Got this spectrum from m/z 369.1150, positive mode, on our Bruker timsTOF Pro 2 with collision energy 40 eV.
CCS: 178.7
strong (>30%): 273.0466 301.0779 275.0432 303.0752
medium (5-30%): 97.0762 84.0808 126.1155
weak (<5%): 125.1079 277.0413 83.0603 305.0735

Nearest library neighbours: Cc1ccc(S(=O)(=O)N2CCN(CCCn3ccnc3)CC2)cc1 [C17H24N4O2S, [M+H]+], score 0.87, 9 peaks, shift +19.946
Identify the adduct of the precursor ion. [M+H]+
Give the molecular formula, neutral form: C16H21ClN4O2S
Q: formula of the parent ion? C16H22ClN4O2S+
Note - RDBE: 8
Does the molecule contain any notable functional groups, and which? tertiary amine; sulfonamide; benzene ring; piperazine; imidazole; aryl chloride
Any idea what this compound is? 1-(4-chlorobenzenesulfonyl)-4-[3-(1H-imidazol-1-yl)propyl]piperazine
Assigned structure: O=S(=O)(c1ccc(Cl)cc1)N1CCN(CCCn2ccnc2)CC1
